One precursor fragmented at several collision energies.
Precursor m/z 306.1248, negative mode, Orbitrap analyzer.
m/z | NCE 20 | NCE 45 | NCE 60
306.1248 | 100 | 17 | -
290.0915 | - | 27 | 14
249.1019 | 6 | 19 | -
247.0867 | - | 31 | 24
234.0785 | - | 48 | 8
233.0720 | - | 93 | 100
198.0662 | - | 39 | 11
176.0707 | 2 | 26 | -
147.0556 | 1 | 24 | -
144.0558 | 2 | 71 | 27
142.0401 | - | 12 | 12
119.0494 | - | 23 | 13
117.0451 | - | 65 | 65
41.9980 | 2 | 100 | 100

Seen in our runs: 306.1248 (C18H16N3O2-) tops the low-energy scan, 233.0720 (C15H9N2O-) tops the high-energy scan.
Question: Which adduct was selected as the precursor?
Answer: [M-H]-
Question: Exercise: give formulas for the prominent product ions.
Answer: 290.0915 C17H12N3O2-, 249.1019 C16H13N2O-, 247.0867 C16H11N2O-, 234.0785 C15H10N2O-, 233.0720 C15H9N2O-, 198.0662 C11H8N3O-, 144.0558 C8H6N3-, 142.0401 C8H4N3-
Question: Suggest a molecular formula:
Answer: C18H17N3O2
Question: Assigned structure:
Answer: COc1ccc(C2Nc3ccccc3NC3=C2C(=O)NC3)cc1
